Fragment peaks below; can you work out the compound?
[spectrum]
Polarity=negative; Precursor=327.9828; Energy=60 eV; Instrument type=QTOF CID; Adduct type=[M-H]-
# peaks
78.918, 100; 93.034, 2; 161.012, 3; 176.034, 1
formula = C12H12BrNO5
groups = carboxylic acid; amide; benzene ring; aryl bromide
smiles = CC(NC(=O)c1cc(Br)c2c(c1)OCCO2)C(=O)O
